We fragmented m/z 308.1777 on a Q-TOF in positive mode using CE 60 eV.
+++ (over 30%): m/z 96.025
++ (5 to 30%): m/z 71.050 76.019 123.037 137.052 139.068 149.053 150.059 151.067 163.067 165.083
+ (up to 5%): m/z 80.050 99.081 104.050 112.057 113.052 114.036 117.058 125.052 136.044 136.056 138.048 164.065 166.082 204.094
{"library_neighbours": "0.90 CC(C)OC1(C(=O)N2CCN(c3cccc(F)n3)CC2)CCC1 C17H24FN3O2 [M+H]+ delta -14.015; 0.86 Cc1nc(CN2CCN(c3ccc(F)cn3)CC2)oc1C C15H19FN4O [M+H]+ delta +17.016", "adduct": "[M+H]+", "candidate_formulas": "C16H22FN3O2 (+2.7 ppm), C13H26FN3O2S (-8.3 ppm), C14H30NO2PS (-10.0 ppm); 17 CHNOPSFCl formulas within 10 ppm", "formula": "C16H22FN3O2", "smiles": "CCOC1(C(=O)N2CCN(c3cccc(F)n3)CC2)CCC1"}
